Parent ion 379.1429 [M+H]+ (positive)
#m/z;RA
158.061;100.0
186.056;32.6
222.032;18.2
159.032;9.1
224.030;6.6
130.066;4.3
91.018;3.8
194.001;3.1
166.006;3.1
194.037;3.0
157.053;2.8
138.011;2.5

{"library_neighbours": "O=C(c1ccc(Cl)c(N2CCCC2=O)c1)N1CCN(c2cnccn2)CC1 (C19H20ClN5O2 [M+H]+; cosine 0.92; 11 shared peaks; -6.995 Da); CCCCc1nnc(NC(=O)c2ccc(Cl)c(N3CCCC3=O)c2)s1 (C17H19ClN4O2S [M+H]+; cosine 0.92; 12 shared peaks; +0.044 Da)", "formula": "C19H23ClN2O4", "smiles": "CCOC(=O)C1CCCN(C(=O)c2ccc(Cl)c(N3CCCC3=O)c2)C1", "name": "ethyl 1-[4-chloro-3-(2-oxopyrrolidin-1-yl)benzoyl]piperidine-3-carboxylate", "instrument": "Bruker timsTOF Pro 2", "collision_energy": "60 eV", "ccs": "189.5"}
